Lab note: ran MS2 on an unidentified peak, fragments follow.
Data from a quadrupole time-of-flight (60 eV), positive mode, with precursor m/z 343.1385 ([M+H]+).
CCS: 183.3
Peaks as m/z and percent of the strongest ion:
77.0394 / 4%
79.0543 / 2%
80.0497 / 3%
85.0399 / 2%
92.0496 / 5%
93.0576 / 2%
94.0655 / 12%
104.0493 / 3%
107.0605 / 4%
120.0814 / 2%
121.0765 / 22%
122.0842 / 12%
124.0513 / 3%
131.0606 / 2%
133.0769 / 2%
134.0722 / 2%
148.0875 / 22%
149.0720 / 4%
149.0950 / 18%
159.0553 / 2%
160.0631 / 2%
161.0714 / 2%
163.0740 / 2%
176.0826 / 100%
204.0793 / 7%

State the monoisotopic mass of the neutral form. 342.1304
Proposed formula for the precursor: C15H18F3N4O2+
Interpreted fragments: 94.0655 C6H8N+, 92.0496 C6H6N+, 80.0497 C5H6N+
Can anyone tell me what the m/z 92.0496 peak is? C6H6N+
If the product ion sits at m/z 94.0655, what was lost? C9H10F3N3O2
Write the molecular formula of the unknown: C15H17F3N4O2
Present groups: amide, pyrazole, pyrimidine, trifluoromethyl
Q: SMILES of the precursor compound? Cc1nc2cc(=O)[nH]n2c(C)c1CC(=O)NC1CC(C(F)(F)F)C1
